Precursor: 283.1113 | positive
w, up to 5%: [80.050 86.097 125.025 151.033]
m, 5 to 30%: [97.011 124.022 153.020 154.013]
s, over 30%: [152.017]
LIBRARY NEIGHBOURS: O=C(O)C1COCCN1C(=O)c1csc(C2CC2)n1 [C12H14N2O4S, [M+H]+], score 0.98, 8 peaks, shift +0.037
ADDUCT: [M+H]+
FORMULA: C13H18N2O3S
FRAGMENTS: 152.017 C7H6NOS+, 124.022 C6H6NS+, 86.097 C5H12N+
GROUPS: carboxylic acid; amide; thiazole
SMILES: CCCC(C)(NC(=O)c1csc(C2CC2)n1)C(=O)O
NAME: 2-[(2-cyclopropyl-1,3-thiazol-4-yl)formamido]-2-methylpentanoic acid
INSTRUMENT: Bruker timsTOF Pro 2
COLLISION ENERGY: 40 eV
CCS: 167.3
